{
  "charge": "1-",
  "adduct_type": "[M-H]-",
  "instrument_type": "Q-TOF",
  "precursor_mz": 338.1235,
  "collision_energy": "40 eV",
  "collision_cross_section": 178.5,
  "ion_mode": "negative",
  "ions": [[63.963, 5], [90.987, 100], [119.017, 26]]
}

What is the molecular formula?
C17H22FNO3S
Formula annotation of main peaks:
119.017 C4H7O2S-, 90.987 C2H3O2S-, 63.963 O2S-
Connectivity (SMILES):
O=C(NCC1(c2ccc(F)cc2)CCCC1)C1CCCS1(=O)=O
